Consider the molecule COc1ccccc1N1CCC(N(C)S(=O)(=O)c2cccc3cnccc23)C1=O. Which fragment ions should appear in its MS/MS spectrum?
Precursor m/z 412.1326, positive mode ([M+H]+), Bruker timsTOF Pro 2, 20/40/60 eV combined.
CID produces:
Tall, >30%: [129.058 [C9H7N+] / 136.076 [C8H10NO+] / 412.133 [C21H22N3O4S+]]
Medium, 5-30%: [120.045 [C7H6NO+] / 121.052 [C7H7NO+] / 128.050 [C9H6N+] / 146.060 [C9H8NO+] / 191.095 [C11H13NO2+] / 219.113 [C12H15N2O2+] / 249.070]
Short, <5%: [123.068 [C7H9NO+] / 134.060 [C8H8NO+] / 145.053 [C9H7NO+] / 149.084 [C9H11NO+] / 162.091 [C10H12NO+] / 194.028 [C9H8NO2S+]]
